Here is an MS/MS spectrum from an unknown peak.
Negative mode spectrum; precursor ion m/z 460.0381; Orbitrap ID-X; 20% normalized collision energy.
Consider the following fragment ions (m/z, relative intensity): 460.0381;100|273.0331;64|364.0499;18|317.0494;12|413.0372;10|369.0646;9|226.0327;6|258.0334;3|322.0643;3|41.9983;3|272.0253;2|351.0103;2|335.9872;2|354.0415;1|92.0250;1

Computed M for [M-H]-: 460.0381 + 1.0073 = 461.0454
Accurate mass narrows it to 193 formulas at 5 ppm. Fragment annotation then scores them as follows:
C15H13F2N5O8S +0.2 ppm, 100%
C13H16ClN9O4S2 -0.3 ppm, 99%
C19H14ClFN5O4P -0.5 ppm, 99%
C18H15N5O6S2 -2.2 ppm, 100%
Equal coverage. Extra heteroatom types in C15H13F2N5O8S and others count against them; C18H15N5O6S2 stands (-2.2 ppm, RDBE 14).
Fragment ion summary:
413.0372 C18H13N4O4S2-, loss of HNO2
41.9983 CNO-, loss of C17H14N4O5S2; cyanate
Suggested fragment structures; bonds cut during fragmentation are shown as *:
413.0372 *c1ccc(C=CC(=O)Nc2ccc(S(=O)(=O)Nc3nccnc3OC)cc2)s1
Hit: Necrosulfonamide, C18H15N5O6S2, COc1nccnc1NS(=O)(=O)c1ccc(NC(=O)C=Cc2ccc([N+](=O)[O-])s2)cc1
Compound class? Benzenesulfonamides
